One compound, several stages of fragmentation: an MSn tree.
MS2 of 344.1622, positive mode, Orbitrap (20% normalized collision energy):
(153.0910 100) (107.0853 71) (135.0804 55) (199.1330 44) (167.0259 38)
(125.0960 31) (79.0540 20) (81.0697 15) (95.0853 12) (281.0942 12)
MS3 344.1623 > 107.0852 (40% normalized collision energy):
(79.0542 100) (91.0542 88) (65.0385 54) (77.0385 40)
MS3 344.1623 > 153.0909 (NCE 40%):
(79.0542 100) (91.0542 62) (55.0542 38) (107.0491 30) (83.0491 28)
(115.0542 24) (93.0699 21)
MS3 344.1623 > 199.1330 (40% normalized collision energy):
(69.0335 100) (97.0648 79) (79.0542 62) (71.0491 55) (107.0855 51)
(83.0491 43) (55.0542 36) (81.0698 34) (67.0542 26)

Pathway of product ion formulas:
C17H27ClNO4+ -(C9H16ClNO4)-> C8H11+
C17H27ClNO4+ -(C8H14ClNO2)-> C9H13O2+
C17H27ClNO4+ -(C6H8ClNO)-> C11H19O3+
Question: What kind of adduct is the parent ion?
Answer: [M+NH4]+
Question: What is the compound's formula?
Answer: C17H23ClO4
Question: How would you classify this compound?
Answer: Phenol ethers
Question: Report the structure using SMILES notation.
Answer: CCOC(=O)C1(CCCCCCOc2ccc(Cl)cc2)CO1
Question: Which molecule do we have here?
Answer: Etomoxir
